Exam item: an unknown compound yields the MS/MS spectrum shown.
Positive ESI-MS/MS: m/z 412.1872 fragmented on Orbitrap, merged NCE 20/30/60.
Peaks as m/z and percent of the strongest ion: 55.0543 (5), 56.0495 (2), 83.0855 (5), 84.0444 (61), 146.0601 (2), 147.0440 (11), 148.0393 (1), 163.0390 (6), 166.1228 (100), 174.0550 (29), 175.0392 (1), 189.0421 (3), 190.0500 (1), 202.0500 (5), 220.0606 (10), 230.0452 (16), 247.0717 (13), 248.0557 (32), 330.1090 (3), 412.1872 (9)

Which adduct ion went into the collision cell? [M+H]+. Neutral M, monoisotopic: 411.1794. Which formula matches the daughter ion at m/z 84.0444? C4H6NO+. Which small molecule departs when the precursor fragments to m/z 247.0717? C10H15NO. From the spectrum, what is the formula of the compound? C22H25N3O5. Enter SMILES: c1c(-c2ocnc2C(=O)NC2CC(=O)N(C3CCCCC3)C2)ccc2c1OCCO2.
